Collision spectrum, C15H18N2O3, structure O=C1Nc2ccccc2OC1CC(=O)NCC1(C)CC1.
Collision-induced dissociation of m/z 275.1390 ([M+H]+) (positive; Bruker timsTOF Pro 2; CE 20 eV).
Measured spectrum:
86.097|9, 120.045|10, 148.040|39, 190.051|100, 207.077|2, 257.129|3, 275.139|8
CCS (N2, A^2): 165.8
